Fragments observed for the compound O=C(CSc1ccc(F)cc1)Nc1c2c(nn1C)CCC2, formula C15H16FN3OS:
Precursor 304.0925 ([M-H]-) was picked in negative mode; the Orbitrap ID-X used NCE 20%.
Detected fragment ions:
# +++ (30-100%)
304.0932 [C15H15FN3OS-]
# ++ (5-30%)
127.0024 [C6H4FS-] 141.0181 [C7H6FS-] 166.9973 [C8H4FOS-]
# + (0-5%)
136.0880 [C7H10N3-] 153.0492 230.1102
